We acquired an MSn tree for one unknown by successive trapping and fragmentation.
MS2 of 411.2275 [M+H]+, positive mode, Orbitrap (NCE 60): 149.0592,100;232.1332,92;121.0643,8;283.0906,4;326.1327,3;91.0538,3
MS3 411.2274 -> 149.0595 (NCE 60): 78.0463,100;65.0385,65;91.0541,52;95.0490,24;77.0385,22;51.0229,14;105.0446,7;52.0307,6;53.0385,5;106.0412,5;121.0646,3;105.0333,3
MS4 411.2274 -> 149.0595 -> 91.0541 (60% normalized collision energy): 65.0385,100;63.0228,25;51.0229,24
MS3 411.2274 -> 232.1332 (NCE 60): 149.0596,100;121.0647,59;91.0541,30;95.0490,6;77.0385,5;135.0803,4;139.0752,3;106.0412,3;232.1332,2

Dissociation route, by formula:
C24H31N2O4+ -(C15H22N2O2)-> C9H9O2+ -(C2H2O2)-> C7H7+
C24H31N2O4+ -(C10H13NO2)-> C14H18NO2+
Top-ranked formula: C24H30N2O4. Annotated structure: c1(C(=O)NC(C)C)ccc(OCC2CCCN2C(=O)c2ccc(OC)cc2C)cc1. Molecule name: 4-{[1-(4-METHOXY-2-METHYLBENZOYL)PYRROLIDIN-2-YL]METHOXY}-N-(PROPAN-2-YL)BENZAMIDE.
